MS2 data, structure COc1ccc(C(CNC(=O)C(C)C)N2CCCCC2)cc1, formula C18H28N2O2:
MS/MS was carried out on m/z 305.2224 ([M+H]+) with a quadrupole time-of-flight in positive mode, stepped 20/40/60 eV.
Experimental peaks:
150.0919 100
220.1340 64
118.0655 14
121.0650 11
86.0967 7
135.0681 5
91.0545 5
305.2230 4
123.0808 2
108.0573 2
133.0650 2
Collision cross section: 176.3
